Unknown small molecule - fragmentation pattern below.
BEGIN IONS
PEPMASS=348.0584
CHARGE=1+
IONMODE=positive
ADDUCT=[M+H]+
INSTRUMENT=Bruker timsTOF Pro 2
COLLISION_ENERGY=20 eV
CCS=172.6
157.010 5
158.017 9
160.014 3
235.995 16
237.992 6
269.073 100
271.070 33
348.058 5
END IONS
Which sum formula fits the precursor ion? C13H16ClFN3O3S+
What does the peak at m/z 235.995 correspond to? C8H8ClFNO2S+
Mass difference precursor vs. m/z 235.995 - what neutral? C5H8N2O
What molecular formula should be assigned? C13H15ClFN3O3S
Inferred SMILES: CCCc1nc(CN(c2ccc(Cl)cc2F)S(C)(=O)=O)no1
